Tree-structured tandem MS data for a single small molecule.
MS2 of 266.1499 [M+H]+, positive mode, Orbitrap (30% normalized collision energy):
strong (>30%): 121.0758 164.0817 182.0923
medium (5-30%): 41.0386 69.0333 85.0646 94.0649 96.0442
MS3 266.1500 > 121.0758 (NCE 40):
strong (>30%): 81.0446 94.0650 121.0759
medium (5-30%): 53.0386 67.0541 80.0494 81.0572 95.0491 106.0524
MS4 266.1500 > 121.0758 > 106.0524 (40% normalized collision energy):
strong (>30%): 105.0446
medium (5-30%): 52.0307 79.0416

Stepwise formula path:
C13H20N3O3+ -(C6H11NO3)-> C7H9N2+ -(CH3)-> C6H6N2+
Candidate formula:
C13H19N3O3
Which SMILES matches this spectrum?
O=C(NOC1CCCCO1)C1CCCn2nccc21
